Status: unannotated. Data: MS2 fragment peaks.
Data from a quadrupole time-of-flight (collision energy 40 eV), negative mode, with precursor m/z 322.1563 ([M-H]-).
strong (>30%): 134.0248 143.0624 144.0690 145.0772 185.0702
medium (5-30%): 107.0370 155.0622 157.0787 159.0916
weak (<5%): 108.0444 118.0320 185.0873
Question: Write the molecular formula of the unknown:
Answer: C19H21N3O2
Question: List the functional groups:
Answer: amide, benzene ring, imidazole
Question: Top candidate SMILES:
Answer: c1cccc2nc(CC)n(CC(=O)Nc3ccccc3OCC)c12
Question: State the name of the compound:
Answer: N-(2-ethoxyphenyl)-2-(2-ethyl-1H-1,3-benzodiazol-1-yl)acetamide
